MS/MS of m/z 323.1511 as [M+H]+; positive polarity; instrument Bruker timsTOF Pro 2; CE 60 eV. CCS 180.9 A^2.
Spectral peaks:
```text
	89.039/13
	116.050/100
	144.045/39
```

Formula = C18H18N4O2
Fragments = 144.045 C9H6NO+, 116.050 C8H6N+
Smiles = Cc1cccc(NC(=O)CN(C)C(=O)c2ccc3cc[nH]c3c2)n1
